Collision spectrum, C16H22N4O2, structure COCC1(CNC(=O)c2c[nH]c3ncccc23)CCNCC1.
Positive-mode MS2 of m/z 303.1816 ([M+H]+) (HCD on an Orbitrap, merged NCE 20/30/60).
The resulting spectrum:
{110.0962, 5} [C7H12N+],{117.0444, 7} [C7H5N2+],{127.1228, 6} [C7H15N2+],{142.1225, 48} [C8H16NO+],{145.0394, 100} [C8H5N2O+],{159.1493, 25} [C8H19N2O+],{271.1558, 43} [C15H19N4O+],{303.1821, 47} [C16H23N4O2+]
